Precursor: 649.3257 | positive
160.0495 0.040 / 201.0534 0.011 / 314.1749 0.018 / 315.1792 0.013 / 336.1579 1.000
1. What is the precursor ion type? [2M+Na]+
2. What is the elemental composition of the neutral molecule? C19H23NO3
3. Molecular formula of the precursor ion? C38H46N2NaO6+
4. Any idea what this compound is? N-(2,4-dimethylphenyl)-2-(2-methoxy-4-methylphenoxy)-N-methylacetamide
5. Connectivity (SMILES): COc1cc(C)ccc1OCC(=O)N(C)c1ccc(C)cc1C
6. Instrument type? Bruker timsTOF Pro 2
7. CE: 20/40/60 eV combined
8. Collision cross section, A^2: 268.3
